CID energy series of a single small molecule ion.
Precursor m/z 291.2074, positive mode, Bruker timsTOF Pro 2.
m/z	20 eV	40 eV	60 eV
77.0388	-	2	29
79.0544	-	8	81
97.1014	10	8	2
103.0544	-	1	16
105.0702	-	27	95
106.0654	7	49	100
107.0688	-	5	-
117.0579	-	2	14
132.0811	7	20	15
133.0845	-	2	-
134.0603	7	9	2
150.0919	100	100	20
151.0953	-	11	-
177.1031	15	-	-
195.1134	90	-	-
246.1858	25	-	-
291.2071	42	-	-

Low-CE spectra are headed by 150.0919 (C9H12NO+); high-CE spectra are headed by 106.0654 (C7H8N+).
adduct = [M+H]+
fragments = 246.1858 C16H24NO+; 195.1134 C10H15N2O2+; 177.1031 C10H13N2O+; 150.0919 C9H12NO+; 132.0811 C9H10N+; 117.0579 C8H7N+; 106.0654 C7H8N+; 105.0702 C8H9+
formula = C17H26N2O2
name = 2-({2-[(2-methylcyclohexyl)oxy]ethyl}amino)-2-phenylacetamide
smiles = CC1CCCCC1OCCNC(C(N)=O)c1ccccc1
